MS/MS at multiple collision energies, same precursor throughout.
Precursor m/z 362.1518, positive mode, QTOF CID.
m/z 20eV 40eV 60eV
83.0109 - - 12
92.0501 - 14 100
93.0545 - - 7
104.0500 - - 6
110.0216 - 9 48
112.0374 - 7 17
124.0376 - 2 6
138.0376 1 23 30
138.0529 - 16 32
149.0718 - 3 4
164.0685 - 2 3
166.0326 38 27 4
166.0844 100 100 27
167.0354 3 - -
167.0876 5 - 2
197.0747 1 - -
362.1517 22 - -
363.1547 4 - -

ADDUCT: [M+H]+
FRAGMENTS: 166.0844 C7H11F3N+; 166.0326 C8H8NOS+; 138.0529 C5H7F3N+; 138.0376 C7H8NS+; 112.0374 C3H5F3N+; 110.0216 C3H3F3N+; 83.0109 C2H2F3+
FORMULA: C16H22F3N3OS
SMILES: CSCc1cccnc1C(=O)N(C)C1CCN(CC(F)(F)F)CC1
